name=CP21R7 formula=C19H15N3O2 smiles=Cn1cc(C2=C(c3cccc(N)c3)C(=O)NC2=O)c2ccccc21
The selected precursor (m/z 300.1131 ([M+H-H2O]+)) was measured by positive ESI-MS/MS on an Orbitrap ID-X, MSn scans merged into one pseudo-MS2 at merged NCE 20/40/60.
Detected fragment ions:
214.065	11	C16H8N+
229.076	11	C16H9N2+
242.084	21	C17H10N2+
245.071	11
256.087	13	C17H10N3+
257.095	11
285.090	100	C18H11N3O+
300.114	70	C19H14N3O+
